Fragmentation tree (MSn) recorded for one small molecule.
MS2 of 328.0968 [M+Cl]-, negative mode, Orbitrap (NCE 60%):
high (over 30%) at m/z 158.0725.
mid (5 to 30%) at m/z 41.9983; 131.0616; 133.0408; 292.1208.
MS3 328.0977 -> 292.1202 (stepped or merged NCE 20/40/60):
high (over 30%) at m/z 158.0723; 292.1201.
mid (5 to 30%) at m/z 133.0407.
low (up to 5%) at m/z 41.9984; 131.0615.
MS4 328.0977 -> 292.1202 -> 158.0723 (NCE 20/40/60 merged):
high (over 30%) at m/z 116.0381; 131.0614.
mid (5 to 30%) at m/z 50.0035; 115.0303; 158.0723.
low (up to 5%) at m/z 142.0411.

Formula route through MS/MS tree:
C16H15ClN5O- -(ClH)-> C16H14N5O- -(C7H6N2O)-> C9H8N3-
Formula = C16H15N5O
Smiles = c1c(NC(=O)c2cncc(-c3cnn(C)c3)c2)ccnc1C
